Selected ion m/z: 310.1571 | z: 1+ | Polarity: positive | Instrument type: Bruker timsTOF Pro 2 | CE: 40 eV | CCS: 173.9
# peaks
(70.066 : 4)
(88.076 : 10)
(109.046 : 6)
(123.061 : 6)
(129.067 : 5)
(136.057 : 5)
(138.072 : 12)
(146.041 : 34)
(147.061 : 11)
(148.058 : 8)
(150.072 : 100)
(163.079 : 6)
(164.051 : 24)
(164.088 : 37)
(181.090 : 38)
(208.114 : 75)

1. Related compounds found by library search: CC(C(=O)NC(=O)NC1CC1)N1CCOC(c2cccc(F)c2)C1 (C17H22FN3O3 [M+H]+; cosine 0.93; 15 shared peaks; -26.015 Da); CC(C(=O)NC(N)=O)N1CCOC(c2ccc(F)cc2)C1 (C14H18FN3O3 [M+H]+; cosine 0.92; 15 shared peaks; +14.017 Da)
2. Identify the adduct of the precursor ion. [M+H]+
3. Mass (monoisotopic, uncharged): 309.1489
4. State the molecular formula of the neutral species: C15H20FN3O3
5. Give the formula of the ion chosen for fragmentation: C15H21FN3O3+
6. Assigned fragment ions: 208.114 C12H15FNO+; 181.090 C10H12FNO+; 164.088 C10H11FN+; 150.072 C9H9FN+; 146.041 C9H5FN+
7. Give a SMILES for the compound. CNC(=O)NC(=O)C(C)N1CCOC(c2cccc(F)c2)C1
